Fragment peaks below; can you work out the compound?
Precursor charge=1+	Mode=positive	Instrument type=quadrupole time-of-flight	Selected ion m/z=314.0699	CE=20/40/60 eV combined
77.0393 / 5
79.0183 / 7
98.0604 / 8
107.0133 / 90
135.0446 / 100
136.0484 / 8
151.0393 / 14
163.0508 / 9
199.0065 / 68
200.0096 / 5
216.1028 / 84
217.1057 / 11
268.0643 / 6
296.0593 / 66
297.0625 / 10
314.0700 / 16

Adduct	[M+H]+
Neutral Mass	313.0620
Neutral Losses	H2O (water) to 296.0593
Formula	C13H15NO6S
Smiles	O=C(O)C1CCN(S(=O)(=O)c2ccc3c(c2)OCCO3)C1
